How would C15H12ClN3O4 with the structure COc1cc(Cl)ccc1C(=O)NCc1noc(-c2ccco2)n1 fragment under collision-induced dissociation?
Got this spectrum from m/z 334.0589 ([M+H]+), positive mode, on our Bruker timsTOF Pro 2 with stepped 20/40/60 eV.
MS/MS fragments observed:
>30%: 169.0059
5-30%: 125.9875 111.0004
<5%: 153.9823 77.0389 75.0232
